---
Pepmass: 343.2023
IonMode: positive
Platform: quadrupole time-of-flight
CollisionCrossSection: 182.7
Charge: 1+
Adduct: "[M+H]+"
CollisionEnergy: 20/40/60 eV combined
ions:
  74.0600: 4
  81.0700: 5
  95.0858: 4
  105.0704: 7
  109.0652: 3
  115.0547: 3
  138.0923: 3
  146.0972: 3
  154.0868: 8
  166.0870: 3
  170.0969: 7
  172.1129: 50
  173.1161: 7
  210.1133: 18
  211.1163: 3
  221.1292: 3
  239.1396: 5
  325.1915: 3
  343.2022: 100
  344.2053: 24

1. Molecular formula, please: C20H26N2O3
2. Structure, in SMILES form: O=C1CC2(CCCC2)C(=O)N1CC(O)CN1CCc2ccccc2C1
